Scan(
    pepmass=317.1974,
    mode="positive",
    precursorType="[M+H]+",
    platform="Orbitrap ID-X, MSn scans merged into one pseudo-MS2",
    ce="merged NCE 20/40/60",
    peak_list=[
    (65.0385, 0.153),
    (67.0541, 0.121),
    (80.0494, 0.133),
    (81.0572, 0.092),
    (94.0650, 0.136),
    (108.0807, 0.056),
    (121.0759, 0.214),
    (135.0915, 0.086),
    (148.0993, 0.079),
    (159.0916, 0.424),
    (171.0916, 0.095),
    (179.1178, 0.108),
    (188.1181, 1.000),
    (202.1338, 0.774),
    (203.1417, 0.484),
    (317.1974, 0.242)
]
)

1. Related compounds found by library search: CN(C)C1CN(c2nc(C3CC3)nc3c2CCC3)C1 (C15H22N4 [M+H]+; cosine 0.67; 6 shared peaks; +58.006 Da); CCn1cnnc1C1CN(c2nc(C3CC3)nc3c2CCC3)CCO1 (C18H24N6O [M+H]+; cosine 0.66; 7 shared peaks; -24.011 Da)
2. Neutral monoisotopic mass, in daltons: 316.1899
3. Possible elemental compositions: C17H24N4O2 (+0.6 ppm), C14H28ClF3N2 (+2.6 ppm), C12H25ClN8 (+3.3 ppm); 12 CHNOPSFCl formulas within 5 ppm
4. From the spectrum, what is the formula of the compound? C17H24N4O2
5. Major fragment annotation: 203.1417 C12H17N3+, 202.1338 C12H16N3+, 188.1181 C11H14N3+, 171.0916 C11H11N2+, 159.0916 C10H11N2+, 121.0759 C7H9N2+, 94.0650 C6H8N+, 80.0494 C5H6N+
6. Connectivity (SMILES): CN(CC(=O)N1CCOCC1)c1nc(C2CC2)nc2c1CCC2
